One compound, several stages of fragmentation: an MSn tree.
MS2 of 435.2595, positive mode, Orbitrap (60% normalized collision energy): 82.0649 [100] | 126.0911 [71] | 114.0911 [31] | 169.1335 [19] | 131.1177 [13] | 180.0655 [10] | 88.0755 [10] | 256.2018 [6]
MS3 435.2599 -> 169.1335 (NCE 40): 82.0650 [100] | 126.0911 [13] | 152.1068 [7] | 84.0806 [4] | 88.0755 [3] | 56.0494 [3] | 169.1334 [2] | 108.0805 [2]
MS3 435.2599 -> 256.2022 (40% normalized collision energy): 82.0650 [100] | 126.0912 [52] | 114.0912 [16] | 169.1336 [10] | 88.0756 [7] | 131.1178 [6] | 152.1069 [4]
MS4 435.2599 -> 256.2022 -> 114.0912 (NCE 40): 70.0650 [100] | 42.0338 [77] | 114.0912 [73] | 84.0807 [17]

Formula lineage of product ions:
C22H35N4O5+ -(C13H18N2O4)-> C9H17N2O+
C22H35N4O5+ -(C9H9NO3)-> C13H26N3O2+ -(C7H14N2O)-> C6H12NO+
Selected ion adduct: [M+H]+
Which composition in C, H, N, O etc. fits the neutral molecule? C22H34N4O5
Please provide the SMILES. C(C(=O)NCCN1CCOCC1)C1CCN(C(=O)c2[nH]c(C)c(C(=O)OC)c2C)CC1
